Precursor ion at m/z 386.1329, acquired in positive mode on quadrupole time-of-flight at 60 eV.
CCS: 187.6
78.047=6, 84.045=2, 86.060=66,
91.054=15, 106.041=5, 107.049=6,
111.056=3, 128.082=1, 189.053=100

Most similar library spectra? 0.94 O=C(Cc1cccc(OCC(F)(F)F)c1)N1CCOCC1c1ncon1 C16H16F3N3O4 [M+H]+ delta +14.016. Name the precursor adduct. [M+H]+. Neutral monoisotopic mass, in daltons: 385.1249. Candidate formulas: C17H18F3N3O4 (+1.8 ppm), C28H16FN (-2.7 ppm), C16H29Cl2NO3S (+2.9 ppm), C10H21FN7O6P (-4.9 ppm); 120 CHNOPSFCl formulas within 10 ppm. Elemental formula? C17H18F3N3O4. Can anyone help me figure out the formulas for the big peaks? 189.053 C9H8F3O+; 107.049 C7H7O+; 91.054 C7H7+; 86.060 C4H8NO+. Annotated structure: Cc1nc(C2COCCN2C(=O)Cc2cccc(OCC(F)(F)F)c2)no1.
